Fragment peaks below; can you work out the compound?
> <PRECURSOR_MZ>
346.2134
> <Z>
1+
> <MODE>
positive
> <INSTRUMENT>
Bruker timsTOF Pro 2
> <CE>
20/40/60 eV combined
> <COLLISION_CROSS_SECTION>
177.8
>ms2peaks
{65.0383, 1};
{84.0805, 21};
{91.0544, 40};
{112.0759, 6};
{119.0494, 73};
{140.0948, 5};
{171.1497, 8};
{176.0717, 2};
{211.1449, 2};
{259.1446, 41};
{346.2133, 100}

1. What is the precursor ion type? [M+H]+
2. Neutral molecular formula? C19H27N3O3
3. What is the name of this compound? 2-methyl-N-(2-{2-[(morpholin-4-yl)methyl]pyrrolidin-1-yl}-2-oxoethyl)benzamide
4. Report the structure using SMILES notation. Cc1ccccc1C(=O)NCC(=O)N1CCCC1CN1CCOCC1
